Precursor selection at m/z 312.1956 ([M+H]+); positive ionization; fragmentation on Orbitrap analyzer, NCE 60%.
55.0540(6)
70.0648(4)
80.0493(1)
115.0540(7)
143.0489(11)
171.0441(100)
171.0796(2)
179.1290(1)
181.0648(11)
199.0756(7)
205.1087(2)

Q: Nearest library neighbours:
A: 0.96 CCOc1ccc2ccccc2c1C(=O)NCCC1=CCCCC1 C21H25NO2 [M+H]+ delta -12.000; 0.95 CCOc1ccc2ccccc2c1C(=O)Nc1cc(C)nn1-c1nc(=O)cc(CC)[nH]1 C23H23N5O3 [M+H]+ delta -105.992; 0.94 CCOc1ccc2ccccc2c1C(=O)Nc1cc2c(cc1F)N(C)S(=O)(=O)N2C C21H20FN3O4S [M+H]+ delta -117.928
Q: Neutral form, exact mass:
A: 311.1885
Q: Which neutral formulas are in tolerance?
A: C10H23F2N7O2 (+0.6 ppm), C20H25NO2 (-0.7 ppm), C12H29N3O4S (+1.4 ppm), C13H25N7S (-2.9 ppm); 12 CHNOPSFCl formulas within 5 ppm
Q: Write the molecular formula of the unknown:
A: C20H25NO2
Q: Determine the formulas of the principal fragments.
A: 199.0756 C13H11O2+; 181.0648 C13H9O+; 171.0441 C11H7O2+; 143.0489 C10H7O+; 115.0540 C9H7+
Q: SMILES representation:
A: CCOc1ccc2ccccc2c1C(=O)NC1CCCCCC1
